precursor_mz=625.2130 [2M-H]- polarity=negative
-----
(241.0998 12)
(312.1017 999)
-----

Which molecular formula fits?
C13H19N3O4S
Fragment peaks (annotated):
312.1017 C13H18N3O4S-
Compute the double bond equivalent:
6
Which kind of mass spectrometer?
Bruker timsTOF Pro 2
CE:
40 eV
Collision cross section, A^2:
233.1
